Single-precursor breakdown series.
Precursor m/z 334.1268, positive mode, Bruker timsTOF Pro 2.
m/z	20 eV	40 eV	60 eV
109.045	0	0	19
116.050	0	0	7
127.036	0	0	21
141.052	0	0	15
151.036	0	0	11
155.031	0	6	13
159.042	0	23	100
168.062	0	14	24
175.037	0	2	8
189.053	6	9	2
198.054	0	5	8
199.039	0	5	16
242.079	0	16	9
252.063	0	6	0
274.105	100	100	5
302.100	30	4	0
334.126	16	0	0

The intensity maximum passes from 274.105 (C13H15F3NO2+) at low energy to 159.042 (C8H6F3+) at high energy.
Q: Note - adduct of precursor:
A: [M+H]+
Q: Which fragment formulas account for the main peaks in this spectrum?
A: 302.100 C14H15F3NO3+; 274.105 C13H15F3NO2+; 242.079 C12H11F3NO+; 168.062 C9H8F2N+; 159.042 C8H6F3+; 155.031 C8H5F2O+; 151.036 C9H5F2+; 127.036 C7H5F2+
Q: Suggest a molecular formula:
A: C15H18F3NO4
Q: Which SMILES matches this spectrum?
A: COC(C(=O)N1CC(O)C(OC)C1)c1ccccc1C(F)(F)F
